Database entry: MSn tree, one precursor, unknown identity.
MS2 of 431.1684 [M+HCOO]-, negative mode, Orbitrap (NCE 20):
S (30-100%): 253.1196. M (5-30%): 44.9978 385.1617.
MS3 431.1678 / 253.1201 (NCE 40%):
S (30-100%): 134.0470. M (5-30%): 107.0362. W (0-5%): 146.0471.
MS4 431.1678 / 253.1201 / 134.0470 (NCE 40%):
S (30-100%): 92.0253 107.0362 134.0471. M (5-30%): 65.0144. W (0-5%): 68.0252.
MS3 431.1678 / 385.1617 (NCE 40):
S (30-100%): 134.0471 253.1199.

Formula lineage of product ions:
C19H23N6O6-, minus C6H10O6 gives C13H13N6-, minus C8H9N gives C5H4N5-
C19H23N6O6-, minus CH2O2 gives C18H21N6O4-
FORMULA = C18H22N6O4
CLASS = Nucleosides, nucleotides, and analogues / Purine nucleosides
NAME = APNEA
SMILES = c1cc(N)ccc1CCNc1ncnc2c1ncn2C1OC(CO)C(O)C1O
